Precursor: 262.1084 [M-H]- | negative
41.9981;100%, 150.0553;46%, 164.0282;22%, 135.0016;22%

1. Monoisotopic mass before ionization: 263.1158
2. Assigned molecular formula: C14H17NO4
3. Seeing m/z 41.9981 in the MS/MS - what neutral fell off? C13H16O3
4. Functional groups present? carboxylic acid, amide, alcohol, benzene ring
5. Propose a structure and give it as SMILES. O=C(NCC1(C(=O)O)CCC1)c1ccc(CO)cc1
6. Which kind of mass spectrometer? Orbitrap ID-X
7. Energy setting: NCE 45
